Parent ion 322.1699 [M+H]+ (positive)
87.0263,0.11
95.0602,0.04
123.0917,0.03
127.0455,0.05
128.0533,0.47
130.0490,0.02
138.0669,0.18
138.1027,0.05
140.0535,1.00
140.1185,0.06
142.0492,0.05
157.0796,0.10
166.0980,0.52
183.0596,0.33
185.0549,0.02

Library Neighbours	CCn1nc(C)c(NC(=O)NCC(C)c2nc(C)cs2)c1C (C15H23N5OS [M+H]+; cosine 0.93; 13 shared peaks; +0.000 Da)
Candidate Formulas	C9H22F3N5O4 (+0.7 ppm), C15H23N5OS (+0.9 ppm), C14H25ClFN3O2 (+2.2 ppm), C13H25FN3O3P (+2.7 ppm), C7H22ClF2N9O (+7.0 ppm); 26 CHNOPSFCl formulas within 10 ppm
Formula	C15H23N5OS
Fragments	183.0596 C8H11N2OS+; 166.0980 C8H12N3O+; 140.0535 C7H10NS+; 138.0669 C6H8N3O+; 128.0533 C6H10NS+
Smiles	CCn1nc(C)c(NC(=O)NCCc2nc(C)c(C)s2)c1C
Name	1-[2-(4,5-dimethyl-1,3-thiazol-2-yl)ethyl]-3-(1-ethyl-3,5-dimethyl-1H-pyrazol-4-yl)urea
Instrument	Bruker timsTOF Pro 2
Collision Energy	40 eV
Ccs	180.3
